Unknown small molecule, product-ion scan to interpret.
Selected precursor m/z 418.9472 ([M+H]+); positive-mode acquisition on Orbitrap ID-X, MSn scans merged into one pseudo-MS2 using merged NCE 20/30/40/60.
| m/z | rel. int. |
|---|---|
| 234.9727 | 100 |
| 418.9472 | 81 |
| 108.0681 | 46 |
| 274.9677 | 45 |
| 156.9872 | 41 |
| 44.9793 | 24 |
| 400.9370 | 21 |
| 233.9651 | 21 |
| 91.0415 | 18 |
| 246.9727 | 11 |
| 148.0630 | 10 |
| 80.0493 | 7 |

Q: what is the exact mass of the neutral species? 417.9404
Which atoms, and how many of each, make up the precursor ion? C14H13ClIN2OS+
Fragment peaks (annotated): 400.9370 C14H11ClIN2S+, 274.9677 C8H8IN2O+, 234.9727 C6H8IN2+, 156.9872 C7H6ClS+, 148.0630 C8H8N2O+, 108.0681 C6H8N2+, 91.0415 C6H5N+, 44.9793 CHS+
Determine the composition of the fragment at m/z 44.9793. CHS+
Mass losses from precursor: H2O (water) to 400.9370
Which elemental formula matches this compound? C14H12ClIN2OS
What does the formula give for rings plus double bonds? 9
Contained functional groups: amide; thioether; benzene ring; pyridine; aryl chloride
Name: 2-[(4-chlorophenyl)sulfanyl]-N-(5-iodo-3-methyl-2-pyridinyl)acetamide
Give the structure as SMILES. Cc1cc(I)cnc1NC(=O)CSc1ccc(Cl)cc1
